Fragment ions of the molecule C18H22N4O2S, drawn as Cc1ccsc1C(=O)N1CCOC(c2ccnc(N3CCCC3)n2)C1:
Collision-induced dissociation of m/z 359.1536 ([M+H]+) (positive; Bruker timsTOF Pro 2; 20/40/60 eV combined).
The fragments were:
INTENSE (over 30%)	125.0061; 168.0484; 192.1138; 359.1542
MODERATE (5 to 30%)	150.0667
FAINT (up to 5%)	97.0113; 108.0562; 190.0983
CCS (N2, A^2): 183.5
